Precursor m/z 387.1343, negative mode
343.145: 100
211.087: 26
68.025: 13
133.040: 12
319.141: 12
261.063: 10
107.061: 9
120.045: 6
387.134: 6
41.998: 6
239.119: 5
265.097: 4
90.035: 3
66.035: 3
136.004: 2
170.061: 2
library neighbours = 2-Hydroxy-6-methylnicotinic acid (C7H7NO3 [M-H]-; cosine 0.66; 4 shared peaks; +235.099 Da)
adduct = [M-H]-
neutral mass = 388.1423
formula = C23H20N2O4
precursor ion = C23H19N2O4-
fragments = 343.145 C22H19N2O2-, 265.097 C16H13N2O2-, 239.119 C15H15N2O-, 211.087 C13H11N2O-, 133.040 C7H5N2O-, 120.045 C7H6NO-, 107.061 C6H7N2-, 41.998 CNO-
diagnostic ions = 41.998 = cyanate
groups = carboxylic acid; amide; benzene ring
smiles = O=C(CCc1ccccc1)Nc1cccc(NC(=O)c2ccccc2C(=O)O)c1
instrument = Orbitrap ID-X, MSn scans merged into one pseudo-MS2
collision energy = merged NCE 20/30/40/60
